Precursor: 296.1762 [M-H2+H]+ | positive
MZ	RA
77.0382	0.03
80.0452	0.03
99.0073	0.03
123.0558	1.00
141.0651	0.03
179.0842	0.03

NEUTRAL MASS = 297.1841
FORMULA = C18H23N3O
FRAGMENTS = 123.0558 C6H7N2O+, 77.0382 C6H5+
SMILES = c1c(C(=O)N2CCCC2(C)Cc2ccccc2)nn(C)c1C
NAME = 3-(2-benzyl-2-methylpyrrolidine-1-carbonyl)-1,5-dimethyl-1H-pyrazole
INSTRUMENT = Bruker timsTOF Pro 2
COLLISION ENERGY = 60 eV
CCS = 168.8
